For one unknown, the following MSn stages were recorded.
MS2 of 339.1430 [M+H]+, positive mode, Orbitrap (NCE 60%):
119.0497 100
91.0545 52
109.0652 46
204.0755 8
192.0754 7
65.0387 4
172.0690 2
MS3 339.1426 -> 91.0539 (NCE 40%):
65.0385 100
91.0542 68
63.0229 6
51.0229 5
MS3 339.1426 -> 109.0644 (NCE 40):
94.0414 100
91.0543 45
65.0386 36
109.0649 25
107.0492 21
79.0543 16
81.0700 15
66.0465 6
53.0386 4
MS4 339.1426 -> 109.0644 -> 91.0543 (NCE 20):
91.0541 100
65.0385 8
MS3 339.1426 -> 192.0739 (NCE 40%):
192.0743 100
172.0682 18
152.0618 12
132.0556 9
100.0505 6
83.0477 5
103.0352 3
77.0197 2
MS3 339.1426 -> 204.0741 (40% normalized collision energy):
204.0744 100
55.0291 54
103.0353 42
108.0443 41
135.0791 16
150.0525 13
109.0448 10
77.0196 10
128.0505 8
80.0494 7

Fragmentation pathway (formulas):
C16H18F3N4O+ -(C9H11F3N4O)-> C7H7+
C16H18F3N4O+ -(C9H9NO)-> C7H9F3N3+
C16H18F3N4O+ -(C8H9NO)-> C8H9F3N3+
Q: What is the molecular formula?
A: C16H17F3N4O
Q: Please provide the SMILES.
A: c1ccc(C(=O)NCc2nnc3n2CCC(C(F)(F)F)C3)cc1C
